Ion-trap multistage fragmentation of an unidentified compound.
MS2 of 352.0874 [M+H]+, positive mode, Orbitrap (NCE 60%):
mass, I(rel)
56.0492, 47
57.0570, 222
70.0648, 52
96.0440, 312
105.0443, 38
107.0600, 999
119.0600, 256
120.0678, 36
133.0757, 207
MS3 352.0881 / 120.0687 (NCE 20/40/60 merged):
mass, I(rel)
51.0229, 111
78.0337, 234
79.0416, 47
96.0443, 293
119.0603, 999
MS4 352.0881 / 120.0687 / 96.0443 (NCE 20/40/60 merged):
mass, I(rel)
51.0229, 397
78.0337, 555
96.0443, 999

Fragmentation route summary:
C16H19ClN3O2S+, minus C9H11ClNO2S gives C7H8N2+
State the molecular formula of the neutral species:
C16H18ClN3O2S
Translate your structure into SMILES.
Cc1c(Cl)cccc1S(=O)(=O)N(C)C1CN(c2ccccn2)C1
